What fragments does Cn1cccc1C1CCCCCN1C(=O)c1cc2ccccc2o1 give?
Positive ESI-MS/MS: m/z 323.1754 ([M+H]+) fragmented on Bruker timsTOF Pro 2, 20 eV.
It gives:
94.0657: 5 [C6H8N+]
108.0816: 4 [C7H10N+]
145.0293: 11 [C9H5O2+]
162.1287: 100 [C11H16N+]
174.0557: 4 [C10H8NO2+]
228.1024: 6 [C14H14NO2+]
242.1181: 30 [C15H16NO2+]
323.1756: 6 [C20H23N2O2+]
Collision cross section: 180.2
